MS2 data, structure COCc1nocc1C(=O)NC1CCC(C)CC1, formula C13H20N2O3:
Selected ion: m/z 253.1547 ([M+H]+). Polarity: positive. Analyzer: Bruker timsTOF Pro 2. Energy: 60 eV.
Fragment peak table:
125.0349(18) = C5H5N2O2+
112.0392(4) = C5H6NO2+
95.0250(100) = C4H3N2O+
82.0291(5) = C4H4NO+
80.0150(5) = C4H2NO+
67.0299(70) = C3H3N2+
